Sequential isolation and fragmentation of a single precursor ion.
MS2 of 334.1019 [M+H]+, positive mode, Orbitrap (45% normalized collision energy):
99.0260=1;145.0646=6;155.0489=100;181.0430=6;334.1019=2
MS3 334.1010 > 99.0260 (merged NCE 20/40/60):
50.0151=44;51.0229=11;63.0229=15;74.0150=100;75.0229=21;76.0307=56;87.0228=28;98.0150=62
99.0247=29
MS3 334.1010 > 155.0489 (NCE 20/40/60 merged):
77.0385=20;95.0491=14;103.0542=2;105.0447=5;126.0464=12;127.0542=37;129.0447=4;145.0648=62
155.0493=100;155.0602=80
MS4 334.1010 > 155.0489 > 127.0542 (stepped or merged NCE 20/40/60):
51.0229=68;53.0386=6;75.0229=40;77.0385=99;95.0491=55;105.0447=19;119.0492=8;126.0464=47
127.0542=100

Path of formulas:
C19H16N3OS+ -(C8H9N3S)-> C11H7O+ -(CO)-> C10H7+
Q: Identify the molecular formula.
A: C19H15N3OS
Q: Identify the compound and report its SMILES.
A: Cc1cc(C)c2sc(NC(=O)c3ccc4ccccc4c3)nc2n1
